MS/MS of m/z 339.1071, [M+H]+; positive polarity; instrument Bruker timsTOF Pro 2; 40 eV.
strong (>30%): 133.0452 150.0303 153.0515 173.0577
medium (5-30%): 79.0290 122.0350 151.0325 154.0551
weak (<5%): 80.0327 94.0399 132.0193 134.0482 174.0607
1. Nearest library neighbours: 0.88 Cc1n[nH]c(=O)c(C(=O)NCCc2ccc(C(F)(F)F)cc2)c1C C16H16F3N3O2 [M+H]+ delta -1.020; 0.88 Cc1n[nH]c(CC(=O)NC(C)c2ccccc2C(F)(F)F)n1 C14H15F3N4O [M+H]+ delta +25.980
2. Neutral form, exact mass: 338.0991
3. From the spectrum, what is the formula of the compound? C15H13F3N4O2
4. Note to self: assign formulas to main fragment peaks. 173.0577 C9H8F3+; 153.0515 C9H7F2+; 150.0303 C6H4N3O2+; 133.0452 C9H6F+; 122.0350 C5H4N3O+; 94.0399 C4H4N3+; 79.0290 C4H3N2+
5. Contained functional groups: amide, benzene ring, trifluoromethyl
6. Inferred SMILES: CC(NC(=O)c1nccnc1C(N)=O)c1ccccc1C(F)(F)F
7. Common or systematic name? N2-{1-[2-(trifluoromethyl)phenyl]ethyl}pyrazine-2,3-dicarboxamide
